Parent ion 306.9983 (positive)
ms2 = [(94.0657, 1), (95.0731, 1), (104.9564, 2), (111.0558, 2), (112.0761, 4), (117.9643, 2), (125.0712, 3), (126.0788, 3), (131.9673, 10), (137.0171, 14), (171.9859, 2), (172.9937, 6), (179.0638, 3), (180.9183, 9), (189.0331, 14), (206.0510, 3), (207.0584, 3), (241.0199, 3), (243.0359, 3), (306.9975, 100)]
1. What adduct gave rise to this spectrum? [M+H]+
2. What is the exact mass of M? 305.9900
3. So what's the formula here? C10H11ClN2O3S2
4. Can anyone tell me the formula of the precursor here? C10H12ClN2O3S2+
5. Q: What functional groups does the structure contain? sulfonamide; thiophene; aryl chloride
6. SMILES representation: CC(C)c1cc(NS(=O)(=O)c2ccc(Cl)s2)no1
7. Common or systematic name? 5-chloro-N-[5-(propan-2-yl)-1,2-oxazol-3-yl]thiophene-2-sulfonamide
8. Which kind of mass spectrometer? Bruker timsTOF Pro 2
9. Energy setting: 20 eV
10. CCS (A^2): 165.5
